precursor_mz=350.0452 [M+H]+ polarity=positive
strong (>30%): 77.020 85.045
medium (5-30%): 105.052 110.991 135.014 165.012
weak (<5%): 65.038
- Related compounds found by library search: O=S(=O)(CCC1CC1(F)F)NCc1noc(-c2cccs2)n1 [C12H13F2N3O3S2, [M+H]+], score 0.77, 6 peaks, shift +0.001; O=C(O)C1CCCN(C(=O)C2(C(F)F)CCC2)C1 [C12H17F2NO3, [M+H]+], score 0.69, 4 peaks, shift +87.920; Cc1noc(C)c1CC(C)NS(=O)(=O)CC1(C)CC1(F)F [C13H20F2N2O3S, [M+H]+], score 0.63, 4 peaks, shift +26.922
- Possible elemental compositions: C12H11ClF3N5S (+1.0 ppm), C10H10F3N7S2 (-3.4 ppm), C9H13Cl2N9S (-3.6 ppm), C12H13F2N3O3S2 (+3.7 ppm), C23H8FNS (+5.1 ppm); 113 CHNOPSFCl formulas within 10 ppm
- Identify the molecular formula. C12H13F2N3O3S2
- Structure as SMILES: CC1(CS(=O)(=O)NCc2noc(-c3cccs3)n2)CC1(F)F
- Name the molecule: 1-(2,2-difluoro-1-methylcyclopropyl)-N-{[5-(thiophen-2-yl)-1,2,4-oxadiazol-3-yl]methyl}methanesulfonamide
- Instrument: Bruker timsTOF Pro 2
- CE: 40 eV
- Collision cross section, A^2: 170.8
